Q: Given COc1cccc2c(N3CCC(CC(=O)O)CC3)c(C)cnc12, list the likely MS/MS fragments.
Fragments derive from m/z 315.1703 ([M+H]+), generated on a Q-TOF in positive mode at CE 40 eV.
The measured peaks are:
moderate [5-30%]:
142.0873 [C7H12NO2+],199.0879 [C12H11N2O+],200.0950 [C12H12N2O+],213.1034 [C13H13N2O+],241.1341 [C15H17N2O+]
major [>30%]:
159.0688 [C10H9NO+],315.1715 [C18H23N2O3+]
